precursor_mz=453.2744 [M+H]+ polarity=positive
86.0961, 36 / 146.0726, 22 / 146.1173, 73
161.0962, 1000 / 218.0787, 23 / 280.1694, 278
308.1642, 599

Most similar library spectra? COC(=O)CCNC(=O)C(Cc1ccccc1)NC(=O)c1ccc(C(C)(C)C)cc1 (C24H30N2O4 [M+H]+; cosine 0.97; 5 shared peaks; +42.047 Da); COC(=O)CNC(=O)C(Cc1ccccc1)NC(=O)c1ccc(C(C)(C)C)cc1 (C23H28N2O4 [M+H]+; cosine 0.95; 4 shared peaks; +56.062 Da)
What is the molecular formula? C27H36N2O4
Top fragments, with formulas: 308.1642 C20H22NO2+; 280.1694 C19H22NO+; 161.0962 C11H13O+; 146.1173 C7H16NO2+; 86.0961 C5H12N+
Give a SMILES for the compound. COC(=O)C(CC(C)C)NC(=O)C(Cc1ccccc1)NC(=O)c1ccc(C(C)(C)C)cc1
Instrument: Orbitrap ID-X
Energy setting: NCE 15/20/60 merged
